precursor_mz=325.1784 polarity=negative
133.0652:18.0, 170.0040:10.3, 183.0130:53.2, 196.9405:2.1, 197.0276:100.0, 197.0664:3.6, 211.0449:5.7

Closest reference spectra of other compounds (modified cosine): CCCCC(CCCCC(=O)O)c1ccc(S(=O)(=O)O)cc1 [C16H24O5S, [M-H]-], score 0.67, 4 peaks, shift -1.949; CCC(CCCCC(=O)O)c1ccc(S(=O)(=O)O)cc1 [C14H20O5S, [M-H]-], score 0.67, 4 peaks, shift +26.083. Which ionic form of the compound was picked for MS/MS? [M-H]-. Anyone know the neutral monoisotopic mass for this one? 326.1855. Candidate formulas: C17H22N6O (+0.5 ppm), C16H32ClFOS (+3.2 ppm), C21H26O3 (-7.7 ppm), C13H28ClFN4O2 (-8.6 ppm); 31 CHNOPSFCl formulas within 10 ppm. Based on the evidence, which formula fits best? C17H22N6O. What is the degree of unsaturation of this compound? 10. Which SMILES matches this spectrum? CCn1cc(C2NC(=O)CCC2Nc2ccnc(C3CC3)n2)cn1. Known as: (5R,6S)-5-[(2-cyclopropylpyrimidin-4-yl)amino]-6-(1-ethyl-1H-pyrazol-4-yl)piperidin-2-one. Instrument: Bruker timsTOF Pro 2. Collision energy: 60 eV. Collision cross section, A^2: 190.3.
